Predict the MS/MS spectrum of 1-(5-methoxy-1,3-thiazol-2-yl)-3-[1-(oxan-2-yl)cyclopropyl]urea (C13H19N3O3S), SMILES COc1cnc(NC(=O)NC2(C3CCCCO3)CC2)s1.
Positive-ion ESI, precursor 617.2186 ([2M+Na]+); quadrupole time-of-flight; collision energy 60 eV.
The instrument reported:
(153.0100,100.0%) C4H6N2NaOS+
(190.0833,12.5%) C9H13NNaO2+
(164.1065,9.5%)
Collision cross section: 255.7
